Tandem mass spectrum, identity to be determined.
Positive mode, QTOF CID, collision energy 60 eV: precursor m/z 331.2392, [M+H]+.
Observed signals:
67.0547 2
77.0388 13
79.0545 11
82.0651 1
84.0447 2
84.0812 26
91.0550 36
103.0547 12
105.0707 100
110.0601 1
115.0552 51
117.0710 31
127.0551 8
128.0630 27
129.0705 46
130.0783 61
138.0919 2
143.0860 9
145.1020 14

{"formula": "C20H30N2O2", "groups": "amide; methoxy; secondary amine; benzene ring; piperidine", "smiles": "COCCC(=O)N1CCC(NC2CC(c3ccccc3C)C2)CC1"}
